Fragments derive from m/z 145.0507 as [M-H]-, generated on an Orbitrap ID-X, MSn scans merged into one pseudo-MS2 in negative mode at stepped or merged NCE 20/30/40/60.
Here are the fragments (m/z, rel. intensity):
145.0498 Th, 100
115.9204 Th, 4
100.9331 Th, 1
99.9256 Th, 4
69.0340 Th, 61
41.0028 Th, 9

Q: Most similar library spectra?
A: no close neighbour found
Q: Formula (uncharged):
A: C6H10O4
Q: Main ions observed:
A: 69.0340 C4H5O-, 41.0028 C2HO-
Q: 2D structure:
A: O=C(O)C1(O)CCOCC1
Q: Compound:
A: 4-hydroxyoxane-4-carboxylic acid
